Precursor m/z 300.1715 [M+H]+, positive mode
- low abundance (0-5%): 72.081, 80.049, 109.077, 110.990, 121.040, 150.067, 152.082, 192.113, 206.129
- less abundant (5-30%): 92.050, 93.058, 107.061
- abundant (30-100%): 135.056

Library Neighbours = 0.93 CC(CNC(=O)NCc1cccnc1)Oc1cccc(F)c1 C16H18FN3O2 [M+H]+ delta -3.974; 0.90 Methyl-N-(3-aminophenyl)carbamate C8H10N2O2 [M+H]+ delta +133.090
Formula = C17H21N3O2
Precursor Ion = C17H22N3O2+
Fragments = 135.056 C7H7N2O+; 107.061 C6H7N2+; 92.050 C6H6N+
Groups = urea, benzene ring, pyridine
Smiles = CCC(CNC(=O)NCc1cccnc1)Oc1ccccc1
Name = 1-(2-phenoxybutyl)-3-[(pyridin-3-yl)methyl]urea
Instrument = Bruker timsTOF Pro 2
Collision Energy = 40 eV
Ccs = 166.3
